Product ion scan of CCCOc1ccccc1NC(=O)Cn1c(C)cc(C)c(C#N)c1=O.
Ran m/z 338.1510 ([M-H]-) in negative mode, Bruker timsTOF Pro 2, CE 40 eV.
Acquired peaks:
[
  117.0452 = 0.031 "C7H5N2-"
  118.0662 = 0.030 "C8H8N-"
  119.0382 = 0.030 "C7H5NO-"
  132.0454 = 0.043 "C8H6NO-"
  146.0482 = 0.029 "C8H6N2O-"
  147.0544 = 0.024 "C8H7N2O-"
  159.0550 = 0.159 "C9H7N2O-"
  159.0637 = 0.027
  160.0419 = 0.030 "C9H6NO2-"
  161.0703 = 0.025 "C9H9N2O-"
  187.0512 = 1.000 "C10H7N2O2-"
  187.0552 = 0.225
]
CCS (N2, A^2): 177.9
